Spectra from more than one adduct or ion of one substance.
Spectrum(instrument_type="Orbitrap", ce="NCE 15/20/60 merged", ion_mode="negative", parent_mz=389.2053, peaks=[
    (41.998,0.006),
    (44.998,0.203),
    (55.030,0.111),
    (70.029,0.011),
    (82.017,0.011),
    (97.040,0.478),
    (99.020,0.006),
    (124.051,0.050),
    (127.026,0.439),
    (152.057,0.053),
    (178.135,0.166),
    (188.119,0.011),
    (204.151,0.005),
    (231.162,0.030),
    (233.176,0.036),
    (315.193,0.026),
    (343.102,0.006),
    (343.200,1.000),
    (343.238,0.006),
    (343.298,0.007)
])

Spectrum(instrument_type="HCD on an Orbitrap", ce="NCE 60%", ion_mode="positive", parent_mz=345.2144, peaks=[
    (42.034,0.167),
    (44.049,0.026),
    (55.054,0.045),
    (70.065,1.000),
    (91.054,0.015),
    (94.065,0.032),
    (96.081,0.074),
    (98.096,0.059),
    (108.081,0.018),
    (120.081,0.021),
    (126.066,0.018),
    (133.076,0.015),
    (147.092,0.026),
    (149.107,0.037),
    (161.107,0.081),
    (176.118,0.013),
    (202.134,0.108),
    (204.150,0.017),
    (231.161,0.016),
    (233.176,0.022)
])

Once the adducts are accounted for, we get 344.2071 from 389.2053 as [M+HCOO]-; 344.2071 from 345.2144 as [M+H]+.
1. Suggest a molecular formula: C16H24N8O
2. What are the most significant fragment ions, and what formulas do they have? from the [M+H]+ precursor, 202.134 C12H16N3+; 161.107 C10H13N2+; 96.081 C6H10N+; 70.065 C4H8N+; 42.034 C2H4N+
3. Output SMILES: c1nnnn1CC(=O)N1CCn2c(C)nc(C3CCN(C)CC3)c2C1
